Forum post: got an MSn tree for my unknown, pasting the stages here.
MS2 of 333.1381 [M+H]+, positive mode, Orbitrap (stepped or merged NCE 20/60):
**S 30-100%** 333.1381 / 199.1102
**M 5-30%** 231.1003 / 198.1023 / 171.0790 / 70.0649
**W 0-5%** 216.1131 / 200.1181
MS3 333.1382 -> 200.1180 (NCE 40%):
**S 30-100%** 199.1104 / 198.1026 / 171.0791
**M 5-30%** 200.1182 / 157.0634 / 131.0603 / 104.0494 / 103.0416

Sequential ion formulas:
C16H21N4O2S+ -(C4H7NO2S)-> C12H14N3+
{"formula": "C16H20N4O2S", "smiles": "O=S(=O)(c1cccc(-c2nnc3n2CCCC3)c1)N1CCCC1"}
